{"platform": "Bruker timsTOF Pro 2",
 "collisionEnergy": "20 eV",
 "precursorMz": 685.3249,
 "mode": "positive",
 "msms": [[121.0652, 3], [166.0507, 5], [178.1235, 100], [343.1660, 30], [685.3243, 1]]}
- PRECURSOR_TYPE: [2M+H]+
- Determine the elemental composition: C19H22N2O4
- Present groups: amide, methoxy, benzene ring, pyridine
- Translate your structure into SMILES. COc1ccccc1CN(C(=O)Cn1c(C)cc(O)cc1=O)C1CC1
